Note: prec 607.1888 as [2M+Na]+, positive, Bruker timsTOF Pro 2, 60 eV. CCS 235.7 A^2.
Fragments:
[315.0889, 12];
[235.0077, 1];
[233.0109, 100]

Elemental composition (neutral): C13H16N4O2S. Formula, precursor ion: C26H32N8NaO4S2+. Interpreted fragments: 315.0889 C13H16N4NaO2S+. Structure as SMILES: O=C(Cc1csc(-c2nnc[nH]2)n1)OC1CCCCC1.
